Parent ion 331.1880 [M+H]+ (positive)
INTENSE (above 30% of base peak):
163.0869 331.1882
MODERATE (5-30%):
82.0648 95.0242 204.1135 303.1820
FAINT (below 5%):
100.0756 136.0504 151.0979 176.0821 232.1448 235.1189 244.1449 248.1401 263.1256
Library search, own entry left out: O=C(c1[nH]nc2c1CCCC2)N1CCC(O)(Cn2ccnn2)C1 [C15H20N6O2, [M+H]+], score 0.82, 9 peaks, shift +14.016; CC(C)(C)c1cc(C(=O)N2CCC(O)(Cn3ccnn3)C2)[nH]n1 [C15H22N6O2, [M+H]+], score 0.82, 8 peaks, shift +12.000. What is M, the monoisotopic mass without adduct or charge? 330.1804. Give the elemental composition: C16H22N6O2. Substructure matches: amide, alcohol, pyrrolidine, pyrazole. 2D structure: O=C(c1ccn(C2CCCC2)n1)N1CCC(O)(Cn2ccnn2)C1. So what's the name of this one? 1-(1-cyclopentyl-1H-pyrazole-3-carbonyl)-3-[(1H-1,2,3-triazol-1-yl)methyl]pyrrolidin-3-ol. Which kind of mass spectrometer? Bruker timsTOF Pro 2. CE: 20 eV. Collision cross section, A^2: 180.1.
